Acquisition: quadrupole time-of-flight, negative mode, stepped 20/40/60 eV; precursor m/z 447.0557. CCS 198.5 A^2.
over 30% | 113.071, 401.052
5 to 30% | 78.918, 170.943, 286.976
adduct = [M+HCOO]-
precursor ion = C20H20BrN2O5-
neutral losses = CH2O2 (formic acid from the adduct) to 401.052
formula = C19H19BrN2O3
smiles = NC(=O)C1CCN(C(=O)C(Oc2cccc(Br)c2)c2ccccc2)C1
